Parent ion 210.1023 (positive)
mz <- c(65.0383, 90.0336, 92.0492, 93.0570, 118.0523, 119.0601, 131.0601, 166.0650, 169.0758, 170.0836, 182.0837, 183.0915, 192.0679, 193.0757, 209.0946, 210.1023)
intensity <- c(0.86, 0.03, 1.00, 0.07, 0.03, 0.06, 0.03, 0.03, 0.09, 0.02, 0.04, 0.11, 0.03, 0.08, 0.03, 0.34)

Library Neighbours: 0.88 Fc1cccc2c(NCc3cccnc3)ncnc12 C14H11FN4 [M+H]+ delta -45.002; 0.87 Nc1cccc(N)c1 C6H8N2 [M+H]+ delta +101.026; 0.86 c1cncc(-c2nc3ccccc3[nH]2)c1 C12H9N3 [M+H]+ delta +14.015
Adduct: [M+H]+
Formula: C13H11N3
Fragments: 193.0757 C13H9N2+; 93.0570 C6H7N+; 92.0492 C6H6N+
Neutral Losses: H3N (ammonia) to 193.0757
Groups: aniline nitrogen, benzene ring, imidazole
Smiles: c1cccc(-c2nc3ccccc3[nH]2)c1N
Instrument: Orbitrap ID-X
Collision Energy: 60% (normalized)
